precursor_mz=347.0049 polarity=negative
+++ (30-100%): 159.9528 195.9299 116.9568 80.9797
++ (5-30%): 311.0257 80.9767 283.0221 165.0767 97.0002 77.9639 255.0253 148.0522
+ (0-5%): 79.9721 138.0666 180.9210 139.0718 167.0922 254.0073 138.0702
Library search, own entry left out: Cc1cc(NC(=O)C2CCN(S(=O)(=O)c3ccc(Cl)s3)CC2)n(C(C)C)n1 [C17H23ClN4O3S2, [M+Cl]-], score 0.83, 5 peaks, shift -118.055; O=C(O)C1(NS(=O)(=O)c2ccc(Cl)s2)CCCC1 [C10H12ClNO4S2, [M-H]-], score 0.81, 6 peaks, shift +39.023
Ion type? [M-H]-
Possible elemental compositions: C11H13ClN4O3S2 (+1.2 ppm), C14H6F2N4O3S (-2.0 ppm), C11H8Cl2F2N6O (+4.9 ppm), C14H9N2O7P (-7.4 ppm); 146 CHNOPSFCl formulas within 10 ppm
What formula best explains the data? C11H13ClN4O3S2
Please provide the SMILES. O=c1nc(C2CCN(S(=O)(=O)c3ccc(Cl)s3)CC2)[nH][nH]1
Instrument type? Bruker timsTOF Pro 2
Which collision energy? 40 eV
CCS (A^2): 191.8
